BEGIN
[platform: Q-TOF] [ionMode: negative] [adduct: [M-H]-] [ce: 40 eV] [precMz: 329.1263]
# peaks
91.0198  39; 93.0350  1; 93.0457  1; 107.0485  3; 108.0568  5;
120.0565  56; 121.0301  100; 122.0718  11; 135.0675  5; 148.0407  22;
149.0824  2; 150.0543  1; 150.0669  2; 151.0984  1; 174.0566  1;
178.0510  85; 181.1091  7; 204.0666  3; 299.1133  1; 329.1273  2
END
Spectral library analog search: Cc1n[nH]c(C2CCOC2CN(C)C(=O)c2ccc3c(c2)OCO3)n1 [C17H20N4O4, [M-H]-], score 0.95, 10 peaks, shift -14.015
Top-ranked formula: C16H18N4O4
Main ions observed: 178.0510 C9H8NO3-; 148.0407 C8H6NO2-; 121.0301 C7H5O2-; 120.0565 C6H6N3-; 91.0198 C6H3O-
Groups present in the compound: amide, benzene ring
Output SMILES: CN(CC1OCCC1c1ncn[nH]1)C(=O)c1ccc2c(c1)OCO2
